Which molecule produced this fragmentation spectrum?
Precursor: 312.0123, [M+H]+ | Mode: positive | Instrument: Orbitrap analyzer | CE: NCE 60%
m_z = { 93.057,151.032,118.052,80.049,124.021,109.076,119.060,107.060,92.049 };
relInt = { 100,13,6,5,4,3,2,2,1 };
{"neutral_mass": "311.0051", "precursor_ion": "C13H12Cl2N3S+", "fragments": "151.032 C7H7N2S+, 93.057 C6H7N+, 80.049 C5H6N+", "formula": "C13H11Cl2N3S", "groups": "aniline nitrogen, benzene ring, pyridine, aryl chloride", "smiles": "S=C(NCc1ccncc1)Nc1ccc(Cl)cc1Cl"}
